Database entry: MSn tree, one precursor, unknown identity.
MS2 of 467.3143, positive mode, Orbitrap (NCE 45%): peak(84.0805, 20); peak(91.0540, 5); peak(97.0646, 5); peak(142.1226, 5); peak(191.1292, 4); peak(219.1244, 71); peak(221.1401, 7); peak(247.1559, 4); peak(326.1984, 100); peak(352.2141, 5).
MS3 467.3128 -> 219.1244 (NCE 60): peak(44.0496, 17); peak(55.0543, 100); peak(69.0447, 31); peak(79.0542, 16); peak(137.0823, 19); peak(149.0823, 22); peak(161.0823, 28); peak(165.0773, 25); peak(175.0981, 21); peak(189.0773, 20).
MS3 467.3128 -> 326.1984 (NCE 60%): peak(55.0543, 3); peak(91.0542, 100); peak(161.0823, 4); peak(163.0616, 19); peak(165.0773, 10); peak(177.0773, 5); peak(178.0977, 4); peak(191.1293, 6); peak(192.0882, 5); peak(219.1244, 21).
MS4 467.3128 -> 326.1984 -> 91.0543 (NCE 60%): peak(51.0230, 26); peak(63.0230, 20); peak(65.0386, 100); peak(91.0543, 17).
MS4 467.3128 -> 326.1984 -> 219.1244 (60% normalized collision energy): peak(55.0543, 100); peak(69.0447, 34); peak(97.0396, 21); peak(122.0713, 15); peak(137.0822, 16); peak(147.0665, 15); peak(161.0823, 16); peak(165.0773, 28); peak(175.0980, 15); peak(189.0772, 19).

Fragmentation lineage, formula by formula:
C26H39N6O2+ -(C15H24N2O)-> C11H15N4O+
C26H39N6O2+ -(C8H15NO)-> C18H24N5O+ -(C11H17N5O)-> C7H7+
C26H39N6O2+ -(C8H15NO)-> C18H24N5O+ -(C7H9N)-> C11H15N4O+
Precursor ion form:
[M+H]+
Determine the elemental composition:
C26H38N6O2
Proposed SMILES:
CC(C)CNc1nc(N2CCN(CC3CCCOC3)CC2)ncc1C(=O)NCc1ccccc1
